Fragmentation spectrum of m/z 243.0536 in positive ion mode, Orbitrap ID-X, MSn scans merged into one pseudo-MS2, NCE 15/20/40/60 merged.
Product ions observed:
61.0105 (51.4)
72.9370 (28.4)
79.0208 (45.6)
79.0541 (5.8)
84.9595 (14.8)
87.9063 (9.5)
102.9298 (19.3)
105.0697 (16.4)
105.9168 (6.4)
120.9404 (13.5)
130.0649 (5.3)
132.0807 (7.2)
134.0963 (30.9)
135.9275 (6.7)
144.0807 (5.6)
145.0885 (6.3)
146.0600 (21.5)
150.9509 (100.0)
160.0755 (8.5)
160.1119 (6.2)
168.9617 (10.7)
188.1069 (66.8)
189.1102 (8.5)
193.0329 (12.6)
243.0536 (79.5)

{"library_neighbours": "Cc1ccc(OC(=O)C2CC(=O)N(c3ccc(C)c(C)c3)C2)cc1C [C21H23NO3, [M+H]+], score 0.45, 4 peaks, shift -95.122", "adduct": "[M+Na]+", "formula": "C11H9FN2O2", "smiles": "Cc1cc(C(=O)O)nn1-c1ccc(F)cc1"}
